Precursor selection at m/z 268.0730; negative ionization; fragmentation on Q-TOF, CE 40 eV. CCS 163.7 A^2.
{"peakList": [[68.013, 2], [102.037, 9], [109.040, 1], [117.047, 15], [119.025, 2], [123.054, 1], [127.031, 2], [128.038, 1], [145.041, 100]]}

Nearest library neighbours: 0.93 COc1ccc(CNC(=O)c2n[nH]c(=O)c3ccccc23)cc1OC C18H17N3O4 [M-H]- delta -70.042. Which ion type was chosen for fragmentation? [M-H]-. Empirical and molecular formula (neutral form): C14H11N3O3. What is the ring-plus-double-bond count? 11. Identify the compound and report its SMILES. O=C(NCc1ccco1)c1n[nH]c(=O)c2ccccc12.
